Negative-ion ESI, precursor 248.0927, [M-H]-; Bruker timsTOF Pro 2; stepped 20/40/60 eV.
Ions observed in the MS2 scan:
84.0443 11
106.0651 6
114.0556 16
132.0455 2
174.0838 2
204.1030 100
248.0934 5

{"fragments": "204.1030 C12H14NO2-; 114.0556 C5H8NO2-; 106.0651 C7H8N-; 84.0443 C4H6NO-", "formula": "C13H15NO4", "rdbe": "7", "smiles": "OC(=O)c1cc(NC(=O)C2CCOC2)ccc1C", "name": "2-methyl-5-(oxolane-3-amido)benzoic acid"}
